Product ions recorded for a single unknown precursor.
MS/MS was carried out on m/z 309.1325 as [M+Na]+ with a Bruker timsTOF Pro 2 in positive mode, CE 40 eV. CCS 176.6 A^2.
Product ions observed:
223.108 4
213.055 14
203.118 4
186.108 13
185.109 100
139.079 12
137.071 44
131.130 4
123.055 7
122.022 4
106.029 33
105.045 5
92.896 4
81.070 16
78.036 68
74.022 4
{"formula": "C15H18N4O2", "name": "N-[1-(5-methyl-1,2,4-oxadiazol-3-yl)cyclohexyl]pyridine-2-carboxamide", "smiles": "Cc1nc(C2(NC(=O)c3ccccn3)CCCCC2)no1"}
